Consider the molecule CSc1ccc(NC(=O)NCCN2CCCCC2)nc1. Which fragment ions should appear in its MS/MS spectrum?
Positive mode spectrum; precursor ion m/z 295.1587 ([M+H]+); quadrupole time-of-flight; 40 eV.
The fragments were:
97.0113 (9), 99.0559 (10), 112.1129 (49), 124.0224 (18), 126.0253 (6), 129.1394 (3), 141.0488 (27), 152.0049 (5), 155.1184 (81), 167.0282 (100), 210.0703 (16)
CCS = 173.8
